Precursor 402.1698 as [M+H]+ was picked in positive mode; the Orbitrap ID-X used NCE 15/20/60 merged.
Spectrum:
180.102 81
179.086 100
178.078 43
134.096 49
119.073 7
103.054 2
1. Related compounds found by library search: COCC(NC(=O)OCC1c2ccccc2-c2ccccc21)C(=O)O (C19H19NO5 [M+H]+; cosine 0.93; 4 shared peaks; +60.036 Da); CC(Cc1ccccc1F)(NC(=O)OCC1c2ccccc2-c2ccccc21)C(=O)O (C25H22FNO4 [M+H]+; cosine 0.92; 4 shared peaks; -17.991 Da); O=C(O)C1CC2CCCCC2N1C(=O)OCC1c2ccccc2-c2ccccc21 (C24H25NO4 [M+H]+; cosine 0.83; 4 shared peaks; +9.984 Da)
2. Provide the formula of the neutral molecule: C25H23NO4
3. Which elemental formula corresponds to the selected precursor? C25H24NO4+
4. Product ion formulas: 180.102 C10H14NO2+, 179.086 C14H11+, 178.078 C14H10+, 134.096 C9H12N+, 119.073 C8H9N+
5. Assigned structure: CN(C(=O)OCC1c2ccccc2-c2ccccc21)C(Cc1ccccc1)C(=O)O
